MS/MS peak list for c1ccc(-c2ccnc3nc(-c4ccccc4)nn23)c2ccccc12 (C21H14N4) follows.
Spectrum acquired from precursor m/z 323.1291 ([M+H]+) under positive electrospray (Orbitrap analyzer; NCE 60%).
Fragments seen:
205.076 = 100
178.065 = 71
323.129 = 61 C21H15N4+
153.070 = 39
195.066 = 12 C11H7N4+
105.033 = 9
165.070 = 7
